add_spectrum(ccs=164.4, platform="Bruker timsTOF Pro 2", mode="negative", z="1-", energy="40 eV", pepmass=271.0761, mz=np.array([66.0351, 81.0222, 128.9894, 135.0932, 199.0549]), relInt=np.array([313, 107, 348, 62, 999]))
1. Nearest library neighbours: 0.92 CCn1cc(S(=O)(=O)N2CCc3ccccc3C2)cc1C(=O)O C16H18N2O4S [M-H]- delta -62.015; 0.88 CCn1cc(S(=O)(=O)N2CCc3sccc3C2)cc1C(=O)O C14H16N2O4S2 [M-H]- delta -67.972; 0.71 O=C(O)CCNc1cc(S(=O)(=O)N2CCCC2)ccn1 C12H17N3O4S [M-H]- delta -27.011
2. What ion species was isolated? [M-H]-
3. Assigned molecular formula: C11H16N2O4S
4. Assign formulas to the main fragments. 199.0549 C8H11N2O2S-; 128.9894 C4H3NO2S-; 81.0222 C4H3NO-; 66.0351 C4H4N-
5. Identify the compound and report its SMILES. CCn1cc(S(=O)(=O)NCC2CC2)cc1C(=O)O
6. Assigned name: 4-[(cyclopropylmethyl)sulfamoyl]-1-ethyl-1H-pyrrole-2-carboxylic acid
